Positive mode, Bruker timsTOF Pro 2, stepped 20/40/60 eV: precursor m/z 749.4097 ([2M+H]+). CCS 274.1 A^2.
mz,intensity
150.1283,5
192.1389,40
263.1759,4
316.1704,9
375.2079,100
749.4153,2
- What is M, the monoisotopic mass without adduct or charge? 374.2006
- What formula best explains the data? C21H27FN2O3
- Which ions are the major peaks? 375.2079 C21H28FN2O3+; 316.1704 C19H23FNO2+; 150.1283 C10H16N+
- Annotation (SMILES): CC(=O)NC12CC3CC(C1)CC(C(=O)NCCOc1ccccc1F)(C3)C2
- Name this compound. 3-acetamido-N-[2-(2-fluorophenoxy)ethyl]adamantane-1-carboxamide
